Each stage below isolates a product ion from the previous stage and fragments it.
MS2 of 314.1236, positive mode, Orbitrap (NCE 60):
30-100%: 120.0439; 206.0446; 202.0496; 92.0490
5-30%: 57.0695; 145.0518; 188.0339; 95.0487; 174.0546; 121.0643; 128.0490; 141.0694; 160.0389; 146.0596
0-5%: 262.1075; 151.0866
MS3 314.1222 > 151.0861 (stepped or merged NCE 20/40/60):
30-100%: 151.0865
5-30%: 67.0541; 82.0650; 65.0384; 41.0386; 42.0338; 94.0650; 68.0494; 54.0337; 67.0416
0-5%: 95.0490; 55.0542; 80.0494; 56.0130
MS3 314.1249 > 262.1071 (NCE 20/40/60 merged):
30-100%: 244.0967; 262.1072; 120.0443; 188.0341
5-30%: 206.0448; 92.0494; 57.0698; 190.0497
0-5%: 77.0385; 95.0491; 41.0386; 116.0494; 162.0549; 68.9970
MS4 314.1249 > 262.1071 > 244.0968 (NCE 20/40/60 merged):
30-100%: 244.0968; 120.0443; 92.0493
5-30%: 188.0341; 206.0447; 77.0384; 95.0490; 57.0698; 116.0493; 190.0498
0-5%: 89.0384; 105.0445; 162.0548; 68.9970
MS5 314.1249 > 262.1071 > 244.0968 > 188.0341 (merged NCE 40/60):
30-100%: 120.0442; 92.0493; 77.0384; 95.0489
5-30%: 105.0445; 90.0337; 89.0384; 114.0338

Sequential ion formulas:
C15H16N5O3+ -(H4O3)-> C15H12N5+
- Ion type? [M+H]+
- What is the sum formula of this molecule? C15H15N5O3
- Write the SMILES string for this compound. CCCCn1c(=O)c(C(=O)c2nn[nH]n2)c(O)c2ccccc21
- Give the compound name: 1-butyl-4-hydroxy-3-(1H-tetraazol-5-ylcarbonyl)-2(1H)-quinolinone
